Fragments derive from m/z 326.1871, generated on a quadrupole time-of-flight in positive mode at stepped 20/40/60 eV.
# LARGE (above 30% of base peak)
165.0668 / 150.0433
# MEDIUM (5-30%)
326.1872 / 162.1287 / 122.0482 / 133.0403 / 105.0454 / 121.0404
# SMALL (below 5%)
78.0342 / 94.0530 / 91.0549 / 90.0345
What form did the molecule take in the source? [M+H]+
What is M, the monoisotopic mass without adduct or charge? 325.1790
What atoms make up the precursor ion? C19H24N3O2+
Assign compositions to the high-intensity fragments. 165.0668 C8H9N2O2+; 162.1287 C11H16N+; 150.0433 C7H6N2O2+; 133.0403 C7H5N2O+; 122.0482 C6H6N2O+; 121.0404 C6H5N2O+; 105.0454 C6H5N2+; 78.0342 C5H4N+
Composition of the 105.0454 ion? C6H5N2+
Which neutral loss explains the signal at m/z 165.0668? C11H15N
Which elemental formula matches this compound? C19H23N3O2
RDB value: 10
Substructure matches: methoxy, urea, benzene ring, pyridine, pyrrolidine
SMILES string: C(c1ccccc1)C1CCN(C(=O)Nc2ccc(OC)nc2C)C1
